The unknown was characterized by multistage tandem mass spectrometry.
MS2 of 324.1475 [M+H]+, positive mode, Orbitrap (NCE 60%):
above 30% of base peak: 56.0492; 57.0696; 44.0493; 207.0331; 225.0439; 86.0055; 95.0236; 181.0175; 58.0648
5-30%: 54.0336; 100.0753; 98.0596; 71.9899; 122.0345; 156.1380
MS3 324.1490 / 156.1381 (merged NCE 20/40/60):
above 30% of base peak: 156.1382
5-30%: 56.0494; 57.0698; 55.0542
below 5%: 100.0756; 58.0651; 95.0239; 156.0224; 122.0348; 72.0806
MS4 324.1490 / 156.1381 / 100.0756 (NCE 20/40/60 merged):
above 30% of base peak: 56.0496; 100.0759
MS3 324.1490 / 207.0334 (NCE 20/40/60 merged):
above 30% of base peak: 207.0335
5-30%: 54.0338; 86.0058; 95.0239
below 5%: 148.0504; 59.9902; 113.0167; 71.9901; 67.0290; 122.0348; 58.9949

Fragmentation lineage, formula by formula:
C14H22N5O2S+, minus C5H4N4OS gives C9H18NO+, minus C4H8 gives C5H10NO+
C14H22N5O2S+, minus C6H15NO gives C8H7N4OS+
FORMULA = C14H21N5O2S
SMILES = CC(C)CN1CCOC(CNc2nnc(-c3ccon3)s2)C1
